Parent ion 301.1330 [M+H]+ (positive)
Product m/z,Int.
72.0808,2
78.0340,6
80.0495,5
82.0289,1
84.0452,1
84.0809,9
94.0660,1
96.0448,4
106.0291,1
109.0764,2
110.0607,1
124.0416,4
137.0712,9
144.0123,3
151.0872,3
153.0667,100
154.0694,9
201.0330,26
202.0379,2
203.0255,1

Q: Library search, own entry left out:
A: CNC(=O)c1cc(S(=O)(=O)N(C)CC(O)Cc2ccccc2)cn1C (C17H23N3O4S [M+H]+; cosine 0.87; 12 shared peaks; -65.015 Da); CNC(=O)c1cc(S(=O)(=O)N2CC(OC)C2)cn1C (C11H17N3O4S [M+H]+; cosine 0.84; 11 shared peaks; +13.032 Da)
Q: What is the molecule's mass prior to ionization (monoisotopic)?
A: 300.1256
Q: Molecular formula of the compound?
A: C12H20N4O3S
Q: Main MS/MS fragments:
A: 201.0330 C7H9N2O3S+, 137.0712 C7H9N2O+, 84.0809 C5H10N+, 80.0495 C5H6N+, 78.0340 C5H4N+
Q: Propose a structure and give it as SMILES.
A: CNC(=O)c1cc(S(=O)(=O)N2CC(N(C)C)C2)cn1C
Q: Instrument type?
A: Bruker timsTOF Pro 2
Q: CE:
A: 40 eV
Q: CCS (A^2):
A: 174.4
